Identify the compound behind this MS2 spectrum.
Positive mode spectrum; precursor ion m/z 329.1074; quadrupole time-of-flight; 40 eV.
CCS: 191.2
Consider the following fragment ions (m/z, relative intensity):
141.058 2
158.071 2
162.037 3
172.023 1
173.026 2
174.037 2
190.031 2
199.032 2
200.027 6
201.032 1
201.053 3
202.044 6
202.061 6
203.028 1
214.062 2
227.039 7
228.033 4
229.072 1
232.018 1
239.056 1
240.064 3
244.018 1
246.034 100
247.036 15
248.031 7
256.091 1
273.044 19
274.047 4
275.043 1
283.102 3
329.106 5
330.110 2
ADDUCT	[M+H]+
FORMULA	C16H16N4O2S
NAME	1-(butan-2-yl)-6-[2-(1,3-thiazol-5-yl)ethenyl]-1H-pyrazolo[3,4-b]pyridine-4-carboxylic acid
SMILES	CCC(C)n1ncc2c(C(=O)O)cc(C=Cc3cncs3)nc21
